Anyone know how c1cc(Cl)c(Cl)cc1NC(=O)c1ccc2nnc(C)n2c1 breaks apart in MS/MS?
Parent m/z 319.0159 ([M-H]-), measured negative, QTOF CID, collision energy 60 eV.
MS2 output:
#Mass,I(rel)
88.019,11
89.028,27
91.031,100
103.030,8
113.998,2
131.028,4
132.057,27
149.974,5
Collision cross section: 172.8
